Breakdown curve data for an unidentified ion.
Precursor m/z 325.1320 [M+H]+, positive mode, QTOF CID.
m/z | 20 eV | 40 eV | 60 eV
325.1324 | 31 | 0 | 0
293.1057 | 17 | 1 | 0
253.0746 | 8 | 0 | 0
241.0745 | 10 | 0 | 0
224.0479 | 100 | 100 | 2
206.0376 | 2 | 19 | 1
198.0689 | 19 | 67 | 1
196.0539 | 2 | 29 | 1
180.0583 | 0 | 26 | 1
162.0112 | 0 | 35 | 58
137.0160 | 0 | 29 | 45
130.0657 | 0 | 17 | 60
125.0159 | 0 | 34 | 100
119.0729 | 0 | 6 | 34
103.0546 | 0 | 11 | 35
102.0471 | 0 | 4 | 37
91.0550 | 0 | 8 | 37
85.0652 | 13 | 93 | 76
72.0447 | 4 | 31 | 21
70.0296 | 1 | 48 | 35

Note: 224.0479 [C11H11ClNO2+] is the top peak at low CE, replaced by 125.0159 [C7H6Cl+] once the energy is high.
- What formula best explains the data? C16H21ClN2O3
- Report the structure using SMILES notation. COC1(C)CC1NC(=O)N1CCOC(c2cccc(Cl)c2)C1
